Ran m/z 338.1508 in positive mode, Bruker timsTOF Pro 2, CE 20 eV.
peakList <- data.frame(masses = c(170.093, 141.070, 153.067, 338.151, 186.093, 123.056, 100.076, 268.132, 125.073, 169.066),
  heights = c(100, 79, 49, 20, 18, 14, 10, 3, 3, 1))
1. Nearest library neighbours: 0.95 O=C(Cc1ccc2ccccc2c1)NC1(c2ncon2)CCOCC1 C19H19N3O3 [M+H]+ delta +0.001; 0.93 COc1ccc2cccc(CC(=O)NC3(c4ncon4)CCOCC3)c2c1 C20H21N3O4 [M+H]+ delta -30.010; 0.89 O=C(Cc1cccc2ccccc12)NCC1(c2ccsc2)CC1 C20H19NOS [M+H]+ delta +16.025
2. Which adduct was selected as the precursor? [M+H]+
3. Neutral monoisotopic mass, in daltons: 337.1426
4. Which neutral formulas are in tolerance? C16H20FN3O4 (-0.8 ppm), C19H19N3O3 (+2.6 ppm), C17H21F2N3S (+3.3 ppm); 49 CHNOPSFCl formulas within 10 ppm
5. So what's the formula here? C19H19N3O3
6. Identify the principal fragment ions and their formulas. 186.093 C12H12NO+, 170.093 C7H12N3O2+, 153.067 C7H9N2O2+, 141.070 C11H9+, 123.056 C6H7N2O+
7. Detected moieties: amide, benzene ring
8. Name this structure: 2-(naphthalen-1-yl)-N-[4-(1,2,4-oxadiazol-3-yl)oxan-4-yl]acetamide
9. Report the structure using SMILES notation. c12ccccc1c(CC(=O)NC1(c3ncon3)CCOCC1)ccc2
